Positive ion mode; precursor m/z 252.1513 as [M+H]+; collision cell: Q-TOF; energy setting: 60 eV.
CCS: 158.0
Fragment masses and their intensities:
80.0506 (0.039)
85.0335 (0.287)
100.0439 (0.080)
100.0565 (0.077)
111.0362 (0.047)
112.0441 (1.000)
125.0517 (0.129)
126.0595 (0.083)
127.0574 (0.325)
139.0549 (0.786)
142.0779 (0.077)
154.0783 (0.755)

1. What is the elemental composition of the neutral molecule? C13H18FN3O
2. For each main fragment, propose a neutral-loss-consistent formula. 154.0783 C7H9FN3+, 125.0517 C6H6FN2+, 112.0441 C5H5FN2+
3. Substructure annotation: pyrimidine, aryl fluoride
4. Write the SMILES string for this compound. CCc1ncnc(N2CC3(CCOCC3)C2)c1F
